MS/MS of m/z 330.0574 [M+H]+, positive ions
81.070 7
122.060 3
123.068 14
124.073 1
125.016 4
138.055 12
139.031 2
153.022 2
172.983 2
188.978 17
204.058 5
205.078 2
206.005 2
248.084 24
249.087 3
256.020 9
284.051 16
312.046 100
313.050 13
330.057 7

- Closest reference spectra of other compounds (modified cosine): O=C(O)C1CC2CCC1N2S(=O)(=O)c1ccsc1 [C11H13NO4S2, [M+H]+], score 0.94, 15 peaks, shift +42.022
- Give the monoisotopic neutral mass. 329.0489
- Formula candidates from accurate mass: C12H15N3O4S2 (-0.8 ppm), C15H11F4NOS (+1.1 ppm), C14H16ClNO4S (+3.9 ppm), C7H15F3NO8P (+4.2 ppm), C23H7NO2 (+7.4 ppm); 85 CHNOPSFCl formulas within 10 ppm
- Determine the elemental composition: C14H16ClNO4S
- Identify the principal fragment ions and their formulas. 312.046 C14H15ClNO3S+, 284.051 C13H15ClNO2S+, 188.978 C7H6ClO2S+, 138.055 C7H8NO2+, 123.068 C7H9NO+
- Anyone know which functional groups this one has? carboxylic acid, sulfonamide, benzene ring, pyrrolidine, aryl chloride
- Tentative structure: Cc1ccc(Cl)c(S(=O)(=O)N2C3CCC2C(C(=O)O)C3)c1
- Instrument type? Bruker timsTOF Pro 2
- CE: 20 eV
- CCS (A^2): 163.2
